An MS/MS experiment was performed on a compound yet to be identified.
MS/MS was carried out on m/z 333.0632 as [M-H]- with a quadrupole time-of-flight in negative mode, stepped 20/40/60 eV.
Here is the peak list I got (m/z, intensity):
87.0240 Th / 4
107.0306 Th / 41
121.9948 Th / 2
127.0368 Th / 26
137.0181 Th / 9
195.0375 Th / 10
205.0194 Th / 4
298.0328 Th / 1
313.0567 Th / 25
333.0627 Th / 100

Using [M-H]-, the arithmetic 333.0632 + 1.0073 gives 334.0705 Da for M.
Of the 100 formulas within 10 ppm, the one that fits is C15H12F2N4OS (+1.5 ppm, RDBE 11).
Diagnostic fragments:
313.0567 C15H10FN4OS-, loss of hydrogen fluoride (FH)
205.0194 C8H5N4OS-, loss of C7H6F2
127.0368 C7H5F2-, loss of C8H6N4OS
107.0306 C7H4F-, loss of C8H7FN4OS
87.0240 C7H3-, loss of C8H8F2N4OS
With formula C15H12F2N4OS, the structure that explains the spectrum is O=C(Nc1nc(-c2cnn(C)c2)cs1)c1cc(F)c(C)cc1F.
